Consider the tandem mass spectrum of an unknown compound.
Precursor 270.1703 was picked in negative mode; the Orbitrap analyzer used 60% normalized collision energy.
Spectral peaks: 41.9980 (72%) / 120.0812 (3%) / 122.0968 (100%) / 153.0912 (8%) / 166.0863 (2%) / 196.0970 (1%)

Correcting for [M-H]-, the parent compound comes out at 270.1703 + 1.0073 = 271.1776 Da.
Of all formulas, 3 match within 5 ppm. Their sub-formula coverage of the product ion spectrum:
C15H26FNS +2.1 ppm, 55%
C7H22FN7O3 +2.8 ppm, 61%
C14H25NO4 -2.9 ppm, 100%
Preferred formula C14H25NO4 -- -2.9 ppm, RDBE 3, strongest fragment support.
Proposed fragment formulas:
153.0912 C9H13O2-, loss of C5H11NO2
122.0968 C8H12N-, loss of C6H12O4
41.9980 CNO-, loss of C13H24O3; cyanate
Fragment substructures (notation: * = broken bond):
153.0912 *C(CC1CCCCC1)C(=O)O
122.0968 *NC(*)CC1CCCCC1
Compound: Boc-dl-cha-oh. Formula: C14H25NO4. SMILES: CC(C)(C)OC(=O)NC(CC1CCCCC1)C(=O)O.
